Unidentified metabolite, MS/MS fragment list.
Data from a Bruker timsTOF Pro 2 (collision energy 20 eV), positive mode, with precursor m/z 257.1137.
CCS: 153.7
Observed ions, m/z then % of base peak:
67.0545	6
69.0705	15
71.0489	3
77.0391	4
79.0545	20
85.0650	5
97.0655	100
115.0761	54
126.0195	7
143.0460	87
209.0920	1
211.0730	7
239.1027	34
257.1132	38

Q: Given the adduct [M+H]+, what is the neutral mass? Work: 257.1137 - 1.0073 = 256.1064 Da.
Note: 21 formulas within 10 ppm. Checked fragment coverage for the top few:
C10H22FO2PS +0.8 ppm, 81%
C11H16N2O5 +2.0 ppm, 100%
C9H18F2N2O2S +2.8 ppm, 93%
Formula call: C11H16N2O5 | +2.0 ppm | RDBE 5
My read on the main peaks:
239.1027 C11H15N2O4+, loss of water (H2O)
211.0730 C9H11N2O4+, loss of C2H6O
143.0460 C5H7N2O3+, loss of C6H10O2
115.0761 C6H11O2+, loss of C5H6N2O3
97.0655 C6H9O+, loss of C5H8N2O4
79.0545 C6H7+, loss of C5H10N2O5
69.0705 C5H9+, loss of C6H8N2O5
Fragment-to-structure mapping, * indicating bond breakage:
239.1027 *CCC1(NC(=O)c2cc(OC)no2)CCOC1
211.0730 *C1(NC(=O)c2cc(OC)no2)CCOC1
143.0460 *NC(=O)c1cc(OC)no1
115.0761 *C1(CCO)CCOC1
The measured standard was N-[3-(2-hydroxyethyl)oxolan-3-yl]-3-methoxy-1,2-oxazole-5-carboxamide (C11H16N2O5), SMILES COc1cc(C(=O)NC2(CCO)CCOC2)on1.
